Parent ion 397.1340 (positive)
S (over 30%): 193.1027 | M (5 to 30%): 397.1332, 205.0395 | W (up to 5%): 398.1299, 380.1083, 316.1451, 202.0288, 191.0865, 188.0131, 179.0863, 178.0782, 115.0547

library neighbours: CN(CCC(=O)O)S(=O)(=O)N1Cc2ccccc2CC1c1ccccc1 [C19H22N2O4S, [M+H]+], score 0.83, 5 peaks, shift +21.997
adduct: [M+H]+
neutral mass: 396.1256
candidate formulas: C14H26Cl2N6OS (+0.3 ppm), C20H20N4O3S (+2.8 ppm), C13H27Cl2FN2O6 (+9.3 ppm); 170 CHNOPSFCl formulas within 10 ppm
formula: C20H20N4O3S
smiles: NS(=O)(=O)c1cnn(CC(=O)N2CCc3ccccc3C2c2ccccc2)c1
name: 1-{2-oxo-2-[(1R)-1-phenyl-1,2,3,4-tetrahydroisoquinolin-2-yl]ethyl}-1H-pyrazole-4-sulfonamide
instrument: Bruker timsTOF Pro 2
collision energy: 20 eV
ccs: 198.5
